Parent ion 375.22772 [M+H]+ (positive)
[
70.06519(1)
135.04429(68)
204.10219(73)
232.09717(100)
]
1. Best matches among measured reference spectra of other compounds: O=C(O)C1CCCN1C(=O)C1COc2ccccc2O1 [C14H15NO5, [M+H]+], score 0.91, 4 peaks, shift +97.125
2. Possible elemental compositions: C21H30N2O4 (-0.3 ppm), C15H31N6O3P (+2.5 ppm), C14H27F5N6 (-3.5 ppm), C14H27FN8O3 (+3.8 ppm), C20H33F2O2P (+4.9 ppm); 24 CHNOPSFCl formulas within 5 ppm
3. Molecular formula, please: C21H30N2O4
4. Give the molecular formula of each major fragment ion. 232.09717 C13H14NO3+, 204.10219 C12H14NO2+, 135.04429 C8H7O2+
5. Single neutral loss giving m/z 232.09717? C8H17NO
6. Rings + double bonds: 8
7. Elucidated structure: COc1ccc(C(=O)N2CCCC2C(=O)NCC2CCOC2C(C)C)cc1
8. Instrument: Orbitrap ID-X
9. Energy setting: NCE 20
